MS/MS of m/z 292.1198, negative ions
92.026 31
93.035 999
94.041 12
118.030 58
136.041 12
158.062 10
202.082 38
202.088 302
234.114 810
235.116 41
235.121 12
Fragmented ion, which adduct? [M-H]-. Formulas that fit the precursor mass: C15H19NO5 (+2.6 ppm), C13H21F2NO2S (+3.3 ppm), C10H19F4NO4 (+7.0 ppm); 23 CHNOPSFCl formulas within 10 ppm. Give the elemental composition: C15H19NO5. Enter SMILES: COC1CCCC1NC(=O)c1ccc(OCC(=O)O)cc1. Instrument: Bruker timsTOF Pro 2. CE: 40 eV. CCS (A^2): 184.6.
